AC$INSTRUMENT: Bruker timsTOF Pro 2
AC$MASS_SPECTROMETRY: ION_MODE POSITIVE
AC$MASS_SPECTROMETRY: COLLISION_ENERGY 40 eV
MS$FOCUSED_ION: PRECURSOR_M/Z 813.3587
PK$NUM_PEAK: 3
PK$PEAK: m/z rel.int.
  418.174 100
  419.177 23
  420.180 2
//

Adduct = [2M+Na]+
Formula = C22H25N3O4
Fragments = 418.174 C22H25N3NaO4+
